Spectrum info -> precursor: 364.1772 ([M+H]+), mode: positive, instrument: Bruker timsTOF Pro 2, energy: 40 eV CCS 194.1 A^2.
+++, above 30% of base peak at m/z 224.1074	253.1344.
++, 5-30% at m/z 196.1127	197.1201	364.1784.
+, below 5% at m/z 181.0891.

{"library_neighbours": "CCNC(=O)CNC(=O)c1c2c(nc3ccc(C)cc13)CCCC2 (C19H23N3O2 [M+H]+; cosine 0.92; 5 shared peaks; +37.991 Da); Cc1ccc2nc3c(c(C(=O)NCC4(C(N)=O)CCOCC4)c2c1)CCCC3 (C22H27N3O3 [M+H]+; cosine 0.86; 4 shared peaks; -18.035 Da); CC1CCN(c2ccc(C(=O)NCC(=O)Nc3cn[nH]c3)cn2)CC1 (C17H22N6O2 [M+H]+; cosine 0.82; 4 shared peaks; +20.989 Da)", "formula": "C20H21N5O2", "smiles": "Cc1ccc2nc3c(c(C(=O)NCC(=O)Nc4cn[nH]c4)c2c1)CCCC3"}
